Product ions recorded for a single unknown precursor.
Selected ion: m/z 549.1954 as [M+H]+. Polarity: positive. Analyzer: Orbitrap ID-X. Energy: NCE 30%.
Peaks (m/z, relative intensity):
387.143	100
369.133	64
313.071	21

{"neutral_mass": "548.1894", "precursor_ion": "C27H33O12+", "fragments": "387.143 C21H23O7+; 369.133 C21H21O6+; 313.071 C17H13O6+", "neutral_losses": "C6H10O5 (an anhydrohexose) to 387.143; C6H12O6 (a hexose) to 369.133", "formula": "C27H32O12", "rdbe": "12", "class": "Phenylpropanoids and polyketides > Flavonoids", "groups": "phenol, alcohol, methoxy, glycoside, benzene ring", "name": "Maohuoside A", "smiles": "C(C)(C)(O)CCc1c(OC2OC(CO)C(O)C(O)C2O)cc(O)c2c(=O)c(O)c(-c3ccc(OC)cc3)oc12"}
